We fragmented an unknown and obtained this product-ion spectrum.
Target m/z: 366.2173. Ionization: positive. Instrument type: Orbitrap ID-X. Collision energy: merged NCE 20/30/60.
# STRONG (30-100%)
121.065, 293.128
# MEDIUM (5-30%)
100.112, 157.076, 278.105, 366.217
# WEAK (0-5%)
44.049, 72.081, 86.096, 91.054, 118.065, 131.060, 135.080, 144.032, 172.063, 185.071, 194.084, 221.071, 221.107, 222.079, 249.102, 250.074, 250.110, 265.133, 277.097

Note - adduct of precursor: [M+H]+. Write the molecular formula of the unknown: C22H27N3O2. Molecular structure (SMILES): c1(Cc2nc3ccccc3n(CCN(CC)CC)c2=O)ccc(OC)cc1. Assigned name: Caroverine.
